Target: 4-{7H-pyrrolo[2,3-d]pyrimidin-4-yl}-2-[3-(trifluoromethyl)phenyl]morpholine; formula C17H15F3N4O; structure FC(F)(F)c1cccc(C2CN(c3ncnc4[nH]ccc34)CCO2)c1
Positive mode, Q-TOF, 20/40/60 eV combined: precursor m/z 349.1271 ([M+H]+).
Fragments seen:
**>30%** 349.128 [C17H16F3N4O+]
**5-30%** 118.040 [C6H4N3+] 134.069 147.067 [C7H7N4+] 159.067 [C8H7N4+] 161.083 [C8H9N4+]
**<5%** 93.045 107.053 120.056 [C6H6N3+] 276.074 329.120 [C17H15F2N4O+]
